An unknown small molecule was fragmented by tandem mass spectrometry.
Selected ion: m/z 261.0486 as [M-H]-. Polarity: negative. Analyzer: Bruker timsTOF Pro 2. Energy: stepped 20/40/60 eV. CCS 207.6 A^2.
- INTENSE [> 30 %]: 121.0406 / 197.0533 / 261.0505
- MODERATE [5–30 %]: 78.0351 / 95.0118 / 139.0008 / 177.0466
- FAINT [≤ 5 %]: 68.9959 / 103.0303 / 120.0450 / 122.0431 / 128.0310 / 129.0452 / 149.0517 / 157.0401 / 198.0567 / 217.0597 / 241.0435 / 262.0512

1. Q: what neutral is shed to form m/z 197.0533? CHFO2
2. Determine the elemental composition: C10H9F3N2O3
3. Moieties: carboxylic acid; amide; pyridine; trifluoromethyl
4. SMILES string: O=C(O)CC(NC(=O)c1ccncc1)C(F)(F)F
